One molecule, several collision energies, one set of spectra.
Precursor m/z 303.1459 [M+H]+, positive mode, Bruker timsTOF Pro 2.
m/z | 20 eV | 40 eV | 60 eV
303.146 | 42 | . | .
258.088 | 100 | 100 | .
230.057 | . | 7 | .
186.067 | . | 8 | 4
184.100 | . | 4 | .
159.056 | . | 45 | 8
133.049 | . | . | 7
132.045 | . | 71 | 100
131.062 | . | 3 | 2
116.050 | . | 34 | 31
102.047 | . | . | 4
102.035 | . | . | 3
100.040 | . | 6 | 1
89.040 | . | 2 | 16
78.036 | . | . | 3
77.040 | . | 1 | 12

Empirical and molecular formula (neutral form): C15H18N4O3
Output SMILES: CN(C)Cc1ccc(-c2noc(C3CCOC(=O)N3)n2)cc1
